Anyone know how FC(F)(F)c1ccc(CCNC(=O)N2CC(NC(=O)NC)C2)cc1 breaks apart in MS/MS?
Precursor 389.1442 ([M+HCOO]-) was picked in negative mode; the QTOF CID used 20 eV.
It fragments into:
strong (>30%): 128.083 [C5H10N3O-] 171.089 [C6H11N4O2-] 174.089 343.138 [C15H18F3N4O2-] 389.146
medium (5-30%): 97.042
weak (<5%): 73.041 [C2H5N2O-] 159.046 160.048
